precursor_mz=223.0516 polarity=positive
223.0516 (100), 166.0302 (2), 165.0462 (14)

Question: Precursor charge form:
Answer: [M+H]+
Question: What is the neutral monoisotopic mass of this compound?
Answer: 222.0441
Question: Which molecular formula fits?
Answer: C10H7FN2O3
Question: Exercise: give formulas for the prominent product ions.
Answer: 165.0462 C8H6FN2O+
Question: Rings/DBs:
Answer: 8
Question: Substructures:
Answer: carboxylic acid, benzene ring, pyrimidine, aryl fluoride
Question: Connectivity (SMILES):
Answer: O=C(O)Cn1cnc2ccc(F)cc2c1=O
Question: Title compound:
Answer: 2-(6-fluoro-4-oxo-3,4-dihydroquinazolin-3-yl)acetic acid
Question: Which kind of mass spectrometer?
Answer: Orbitrap ID-X
Question: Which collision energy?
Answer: NCE 20
